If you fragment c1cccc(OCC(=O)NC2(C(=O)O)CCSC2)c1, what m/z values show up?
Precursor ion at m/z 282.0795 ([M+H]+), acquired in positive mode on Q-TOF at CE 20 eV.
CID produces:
| m/z | rel. int. | ion |
|---|---|---|
| 87.026 | 21 | C4H7S+ |
| 102.037 | 67 | C4H8NS+ |
| 107.050 | 196 | C7H7O+ |
| 114.038 | 184 | C5H8NS+ |
| 131.017 | 71 | C5H7O2S+ |
| 160.043 | 81 | C6H10NO2S+ |
| 208.080 | 118 | C11H14NOS+ |
| 236.075 | 999 | C12H14NO2S+ |
| 282.080 | 50 | C13H16NO4S+ |
Collision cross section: 161.1
